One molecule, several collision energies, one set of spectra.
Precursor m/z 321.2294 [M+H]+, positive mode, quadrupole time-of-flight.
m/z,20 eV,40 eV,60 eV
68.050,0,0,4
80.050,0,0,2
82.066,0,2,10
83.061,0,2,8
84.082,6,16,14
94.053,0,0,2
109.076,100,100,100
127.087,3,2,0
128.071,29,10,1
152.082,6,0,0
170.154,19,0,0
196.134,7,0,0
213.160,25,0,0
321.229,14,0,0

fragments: 213.160 C11H21N2O2+; 170.154 C10H20NO+; 128.071 C6H10NO2+; 109.076 C6H9N2+; 84.082 C5H10N+
formula: C17H28N4O2
smiles: CC(NC(=O)N1CCC(OC2CCCC2)CC1)c1ccn(C)n1
